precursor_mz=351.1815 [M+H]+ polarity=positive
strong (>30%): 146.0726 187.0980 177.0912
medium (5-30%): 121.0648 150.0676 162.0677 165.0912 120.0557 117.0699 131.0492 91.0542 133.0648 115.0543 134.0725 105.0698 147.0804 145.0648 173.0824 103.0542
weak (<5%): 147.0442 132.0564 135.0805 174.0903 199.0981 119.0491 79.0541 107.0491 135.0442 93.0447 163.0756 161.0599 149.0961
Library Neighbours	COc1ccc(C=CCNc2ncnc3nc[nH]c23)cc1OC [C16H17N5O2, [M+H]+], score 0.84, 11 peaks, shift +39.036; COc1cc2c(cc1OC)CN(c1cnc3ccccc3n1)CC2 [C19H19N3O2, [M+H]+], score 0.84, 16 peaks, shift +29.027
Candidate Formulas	C20H22N4O2 (-0.1 ppm), C10H20F2N10O2 (+1.0 ppm), C20H30OS2 (+1.2 ppm), C9H25ClF2N8O2 (-4.2 ppm); 24 CHNOPSFCl formulas within 5 ppm
Formula	C20H22N4O2
Precursor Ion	C20H23N4O2+
Smiles	COc1cc2c(cc1OC)CN(c1nccn3nc(C4CC4)cc13)CC2
Name	2-{2-cyclopropylpyrazolo[1,5-a]pyrazin-4-yl}-6,7-dimethoxy-1,2,3,4-tetrahydroisoquinoline
Instrument	Orbitrap ID-X
Collision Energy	60% (normalized)
